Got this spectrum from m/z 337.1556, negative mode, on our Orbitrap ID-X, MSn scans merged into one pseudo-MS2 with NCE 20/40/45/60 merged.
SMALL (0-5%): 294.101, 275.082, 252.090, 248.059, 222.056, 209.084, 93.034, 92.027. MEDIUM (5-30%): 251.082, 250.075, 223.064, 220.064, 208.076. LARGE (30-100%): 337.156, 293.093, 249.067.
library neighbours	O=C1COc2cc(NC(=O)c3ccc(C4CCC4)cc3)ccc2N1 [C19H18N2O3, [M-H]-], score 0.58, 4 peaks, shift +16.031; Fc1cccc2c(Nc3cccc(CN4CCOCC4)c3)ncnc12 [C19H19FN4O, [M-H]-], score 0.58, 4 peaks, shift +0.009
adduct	[M-H]-
candidate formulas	C20H22N2O3 (-0.5 ppm), C8H22F4N8S (+1.3 ppm), C12H24ClFN6O2 (-1.3 ppm); 21 CHNOPSFCl formulas within 5 ppm
formula	C20H22N2O3
precursor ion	C20H21N2O3-
groups	amide, benzene ring
smiles	CC(=O)N1CCc2ccc(NC(=O)c3ccc(OC(C)C)cc3)cc21
